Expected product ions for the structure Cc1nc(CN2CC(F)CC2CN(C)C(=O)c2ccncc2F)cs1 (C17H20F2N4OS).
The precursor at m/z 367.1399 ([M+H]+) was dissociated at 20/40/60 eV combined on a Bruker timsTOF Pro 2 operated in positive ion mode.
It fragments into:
{"peaks": {"70.9955": 19, "100.0218": 2, "112.0219": 89, "124.0198": 4, "191.0640": 3, "193.0796": 5, "213.0859": 19, "347.1342": 4, "367.1405": 100}}
CCS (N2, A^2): 181.6
